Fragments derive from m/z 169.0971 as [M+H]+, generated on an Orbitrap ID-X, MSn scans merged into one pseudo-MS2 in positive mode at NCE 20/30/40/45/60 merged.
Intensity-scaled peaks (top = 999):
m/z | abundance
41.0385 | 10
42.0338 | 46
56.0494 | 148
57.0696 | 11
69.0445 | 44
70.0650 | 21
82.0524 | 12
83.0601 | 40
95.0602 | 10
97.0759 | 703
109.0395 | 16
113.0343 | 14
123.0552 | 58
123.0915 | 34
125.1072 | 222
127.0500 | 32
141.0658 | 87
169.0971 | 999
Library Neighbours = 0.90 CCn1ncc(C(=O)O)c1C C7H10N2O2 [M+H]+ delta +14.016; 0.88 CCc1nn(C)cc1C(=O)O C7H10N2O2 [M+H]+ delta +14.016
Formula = C8H12N2O2
Groups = carboxylic acid, pyrazole
Smiles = CCn1nc(C)c(C(=O)O)c1C
Name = 1-Ethyl-3,5-dimethyl-1H-pyrazole-4-carboxylic acid
